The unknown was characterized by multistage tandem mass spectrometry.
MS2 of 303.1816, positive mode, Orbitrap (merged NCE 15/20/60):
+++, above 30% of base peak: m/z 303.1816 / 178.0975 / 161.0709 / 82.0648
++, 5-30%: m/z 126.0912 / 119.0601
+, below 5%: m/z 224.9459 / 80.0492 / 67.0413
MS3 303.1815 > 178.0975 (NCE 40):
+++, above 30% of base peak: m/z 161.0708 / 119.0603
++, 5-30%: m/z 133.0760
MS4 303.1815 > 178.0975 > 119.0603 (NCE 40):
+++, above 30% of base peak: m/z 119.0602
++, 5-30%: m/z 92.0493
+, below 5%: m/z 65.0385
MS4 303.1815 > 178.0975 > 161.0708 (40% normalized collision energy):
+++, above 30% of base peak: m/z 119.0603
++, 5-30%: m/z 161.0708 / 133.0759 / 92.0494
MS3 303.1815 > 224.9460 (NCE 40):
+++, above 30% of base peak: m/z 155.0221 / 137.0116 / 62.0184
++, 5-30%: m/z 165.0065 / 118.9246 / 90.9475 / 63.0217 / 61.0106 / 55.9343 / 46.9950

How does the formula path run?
C16H23N4O2+ -(C7H11NO)-> C9H12N3O+ -(C2H5NO)-> C7H7N2+
C16H23N4O2+ -(C7H11NO)-> C9H12N3O+ -(H3N)-> C9H9N2O+
{"adduct": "[M+H]+", "formula": "C16H22N4O2", "smiles": "O=C(CCC1CCNC1)NCCn1c(=O)[nH]c2ccccc21"}
